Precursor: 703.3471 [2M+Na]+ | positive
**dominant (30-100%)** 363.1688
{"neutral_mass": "340.1787", "formula": "C20H24N2O3", "instrument": "Bruker timsTOF Pro 2", "collision_energy": "40 eV", "ccs": "266.3"}
